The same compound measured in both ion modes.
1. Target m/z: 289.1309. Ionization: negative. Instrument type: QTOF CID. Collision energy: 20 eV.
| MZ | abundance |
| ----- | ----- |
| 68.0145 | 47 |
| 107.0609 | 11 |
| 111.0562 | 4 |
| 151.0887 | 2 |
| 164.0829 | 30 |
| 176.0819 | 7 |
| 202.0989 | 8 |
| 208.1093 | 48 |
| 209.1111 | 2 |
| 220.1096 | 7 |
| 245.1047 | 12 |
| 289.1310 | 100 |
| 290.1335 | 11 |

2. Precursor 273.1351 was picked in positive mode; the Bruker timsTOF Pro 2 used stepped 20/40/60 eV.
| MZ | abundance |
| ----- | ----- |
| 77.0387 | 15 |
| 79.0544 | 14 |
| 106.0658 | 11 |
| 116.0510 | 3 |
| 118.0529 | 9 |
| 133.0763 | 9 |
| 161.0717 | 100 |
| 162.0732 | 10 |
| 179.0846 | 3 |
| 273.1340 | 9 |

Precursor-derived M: 290.1382 from 289.1309 as [M-H]-; 290.1384 from 273.1351 as [M+H-H2O]+.
{"formula": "C14H18N4O3", "fragments": "from the [M-H]- precursor, 245.1047 C12H13N4O2-; 208.1093 C10H14N3O2-; 164.0829 C8H10N3O-; 107.0609 C6H7N2-; 68.0145 C3H2NO-", "smiles": "CC1Cc2c(C(=O)N(C)Cc3ccon3)n[nH]c2C(C)O1"}
